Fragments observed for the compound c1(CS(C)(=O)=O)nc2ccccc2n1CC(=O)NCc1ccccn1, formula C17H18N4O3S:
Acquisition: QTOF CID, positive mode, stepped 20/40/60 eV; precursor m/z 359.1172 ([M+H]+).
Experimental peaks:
ABUNDANT | 119.061 131.061 133.076 146.084 359.118
LESS ABUNDANT | 92.050 107.061 109.077 145.076 148.064 149.071 172.063 173.071 186.067 251.049 280.132
